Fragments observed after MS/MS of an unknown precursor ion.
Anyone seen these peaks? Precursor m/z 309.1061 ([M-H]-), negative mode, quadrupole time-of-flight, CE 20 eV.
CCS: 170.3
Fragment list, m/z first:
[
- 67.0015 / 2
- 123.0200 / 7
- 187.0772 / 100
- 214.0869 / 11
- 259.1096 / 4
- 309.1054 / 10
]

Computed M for [M-H]-: 309.1061 + 1.0073 = 310.1134
Of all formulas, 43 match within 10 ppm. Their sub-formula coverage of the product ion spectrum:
C8H16F2N8OS -0.7 ppm, 100%
C15H16F2N2O3 +1.5 ppm, 100%
C12H17F3N2O4 -2.1 ppm, 100%
C8H13F3N8O2 +6.5 ppm, 100%
Fragment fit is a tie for C15H16F2N2O3 and C12H17F3N2O4. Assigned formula C15H16F2N2O3 (+1.5 ppm, RDBE 8).
Sub-formulas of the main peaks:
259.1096 C14H15N2O3-, loss of CF2
214.0869 C13H12NO2-, loss of C2H3F2NO
123.0200 C5H3N2O2-, loss of C10H12F2O
Identification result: N-[3-(difluoromethoxy)-5-methyl-1,2-oxazol-4-yl]-3-(3-methylphenyl)propanamide (C15H16F2N2O3) with SMILES C(F)(F)Oc1noc(C)c1NC(=O)CCc1cccc(C)c1.
